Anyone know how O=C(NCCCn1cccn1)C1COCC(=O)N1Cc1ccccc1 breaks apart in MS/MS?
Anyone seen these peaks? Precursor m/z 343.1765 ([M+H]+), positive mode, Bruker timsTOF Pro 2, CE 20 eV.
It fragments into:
343.1772 / 100 = C18H23N4O3+
275.1397 / 57 = C15H19N2O3+
185.0927 / 34 = C8H13N2O3+
91.0548 / 26 = C7H7+
190.0870 / 4 = C11H12NO2+
